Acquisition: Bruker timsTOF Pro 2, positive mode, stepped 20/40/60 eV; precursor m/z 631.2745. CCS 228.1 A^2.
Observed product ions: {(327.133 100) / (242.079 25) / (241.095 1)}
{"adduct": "[2M+Na]+", "neutral_mass": "304.1423", "formula": "C16H20N2O4", "fragments": "242.079 C12H13NNaO3+", "groups": "carboxylic acid; amide; lactam; benzene ring", "smiles": "CCC(NC(=O)Cc1ccc(N2CCCC2=O)cc1)C(=O)O"}
